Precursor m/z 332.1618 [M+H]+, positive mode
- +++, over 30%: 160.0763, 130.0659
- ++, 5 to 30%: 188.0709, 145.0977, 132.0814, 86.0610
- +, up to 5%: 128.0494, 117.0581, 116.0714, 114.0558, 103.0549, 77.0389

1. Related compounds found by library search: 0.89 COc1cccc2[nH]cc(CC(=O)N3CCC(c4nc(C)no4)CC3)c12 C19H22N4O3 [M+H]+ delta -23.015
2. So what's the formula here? C17H21N3O4
3. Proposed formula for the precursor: C17H22N3O4+
4. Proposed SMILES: [nH]1cc(CC(=O)N2CCOC(C(=O)NC)C2)c2c(OC)cccc12
5. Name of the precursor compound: 4-[2-(4-methoxy-1H-indol-3-yl)acetyl]-N-methylmorpholine-2-carboxamide
6. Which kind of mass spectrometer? Bruker timsTOF Pro 2
7. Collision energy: 40 eV
8. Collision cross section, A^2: 175.7
